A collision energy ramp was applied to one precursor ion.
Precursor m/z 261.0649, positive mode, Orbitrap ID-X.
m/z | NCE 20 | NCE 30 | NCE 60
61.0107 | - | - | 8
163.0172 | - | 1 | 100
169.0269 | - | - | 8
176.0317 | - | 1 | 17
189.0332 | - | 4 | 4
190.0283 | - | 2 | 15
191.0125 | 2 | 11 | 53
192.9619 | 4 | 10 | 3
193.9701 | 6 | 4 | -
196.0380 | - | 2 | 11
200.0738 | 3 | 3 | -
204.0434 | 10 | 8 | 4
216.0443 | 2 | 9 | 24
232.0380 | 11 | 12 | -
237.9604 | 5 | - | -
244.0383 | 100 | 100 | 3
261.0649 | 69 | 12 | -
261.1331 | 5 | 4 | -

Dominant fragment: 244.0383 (C11H6F4NO+) at low energy, 163.0172 (C7H3F4+) at high energy.
- Precursor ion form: [M+H]+
- Interpreted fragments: 244.0383 C11H6F4NO+; 232.0380 C10H6F4NO+; 216.0443 C10H6F4N+; 204.0434 C9H6F4N+; 163.0172 C7H3F4+
- Anyone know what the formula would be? C11H8F4N2O
- Assigned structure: NCc1cc(-c2ccc(F)c(C(F)(F)F)c2)no1
